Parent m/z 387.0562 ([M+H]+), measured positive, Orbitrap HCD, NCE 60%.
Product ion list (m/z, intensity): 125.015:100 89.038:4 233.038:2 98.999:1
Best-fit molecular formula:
C19H15ClN2O3S
Annotate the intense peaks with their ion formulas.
125.015 C7H6Cl+, 89.038 C7H5+
Structure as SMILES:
O=c1c(SCc2cccc(Cl)c2)nccn1-c1ccc2c(c1)OCCO2
